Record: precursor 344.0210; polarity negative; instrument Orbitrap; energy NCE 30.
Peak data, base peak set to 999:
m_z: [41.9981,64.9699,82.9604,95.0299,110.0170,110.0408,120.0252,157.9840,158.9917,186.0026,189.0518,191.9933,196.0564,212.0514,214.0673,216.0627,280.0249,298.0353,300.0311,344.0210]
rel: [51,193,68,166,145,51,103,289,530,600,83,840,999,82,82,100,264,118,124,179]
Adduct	[M-H]-
Neutral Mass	345.0283
Precursor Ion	C14H9F3NO4S-
Fragments	280.0249 C13H8F2NO2S-; 191.9933 C6H4F2NO2S-; 186.0026 C7H5FNO2S-; 158.9917 C6H4FO2S-; 157.9840 C6H3FO2S-
Formula	C14H10F3NO4S
Rdbe	9
Groups	carboxylic acid; sulfonamide; benzene ring; aryl fluoride
Smiles	O=C(O)c1ccc(F)c(CNS(=O)(=O)c2ccc(F)cc2F)c1
